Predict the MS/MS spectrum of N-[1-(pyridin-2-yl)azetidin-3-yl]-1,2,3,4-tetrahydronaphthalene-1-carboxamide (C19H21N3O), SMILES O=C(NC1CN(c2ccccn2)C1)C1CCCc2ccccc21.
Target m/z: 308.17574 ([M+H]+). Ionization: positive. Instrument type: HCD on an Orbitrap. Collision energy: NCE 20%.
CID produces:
- 91.05381 10% C7H7+
- 133.07559 11% C8H9N2+
- 150.10217 3% C8H12N3+
- 151.08613 2% C8H11N2O+
- 308.17588 100% C19H22N3O+
